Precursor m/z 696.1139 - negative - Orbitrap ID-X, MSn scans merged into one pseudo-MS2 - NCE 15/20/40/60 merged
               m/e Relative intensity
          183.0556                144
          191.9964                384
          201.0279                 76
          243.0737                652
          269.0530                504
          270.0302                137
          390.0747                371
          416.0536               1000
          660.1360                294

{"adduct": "[M+Cl]-", "formula": "C32H23ClF3N7O4", "precursor_ion": "C32H23Cl2F3N7O4-", "fragments": "660.1360 C32H22ClF3N7O4-; 201.0279 C8H4F3N2O-; 191.9964 C8H3ClN3O-; 183.0556 C11H7N2O-", "neutral_losses": "ClH (hydrogen chloride) to 660.1360", "smiles": "N(C(=O)Nc1ccc(NC(=O)C2CC2)c(C(F)(F)F)c1)c1cccc(-c2nc(-c3ccc(NC(=O)c4cccnc4)cc3Cl)no2)c1", "name": "EGFR-IN-8"}
